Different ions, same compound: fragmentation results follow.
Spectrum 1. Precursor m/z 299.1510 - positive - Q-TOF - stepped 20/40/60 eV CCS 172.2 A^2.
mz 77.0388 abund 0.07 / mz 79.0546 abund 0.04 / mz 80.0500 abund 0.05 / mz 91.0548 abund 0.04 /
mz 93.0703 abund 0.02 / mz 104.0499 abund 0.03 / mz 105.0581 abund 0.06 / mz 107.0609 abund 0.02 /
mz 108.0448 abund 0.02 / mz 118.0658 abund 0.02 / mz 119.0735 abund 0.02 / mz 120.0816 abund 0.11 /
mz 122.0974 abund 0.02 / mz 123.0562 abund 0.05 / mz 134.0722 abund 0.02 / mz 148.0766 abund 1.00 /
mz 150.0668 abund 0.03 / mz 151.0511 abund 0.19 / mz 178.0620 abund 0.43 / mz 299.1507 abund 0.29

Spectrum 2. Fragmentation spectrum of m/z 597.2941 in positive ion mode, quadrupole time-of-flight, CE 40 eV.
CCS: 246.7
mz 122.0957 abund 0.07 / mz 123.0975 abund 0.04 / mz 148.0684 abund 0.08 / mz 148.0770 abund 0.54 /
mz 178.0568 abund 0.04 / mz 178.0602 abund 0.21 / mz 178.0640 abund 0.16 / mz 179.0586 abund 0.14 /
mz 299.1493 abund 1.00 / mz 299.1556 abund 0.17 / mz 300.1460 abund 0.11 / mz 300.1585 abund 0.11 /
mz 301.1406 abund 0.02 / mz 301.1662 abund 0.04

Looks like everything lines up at 298.1437 from 299.1510 as [M+H]+, 298.1434 from 597.2941 as [2M+H]+ neutral.
Question: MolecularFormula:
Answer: C16H18N4O2
Question: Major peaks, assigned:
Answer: from the [M+H]+ precursor, 178.0620 C8H8N3O2+; 148.0766 C9H10NO+; 120.0816 C8H10N+; 105.0581 C7H7N+; 77.0388 C6H5+
Question: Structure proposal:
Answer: CN(C)c1ccc(C(=O)N2CCc3nc[nH]c(=O)c3C2)cc1
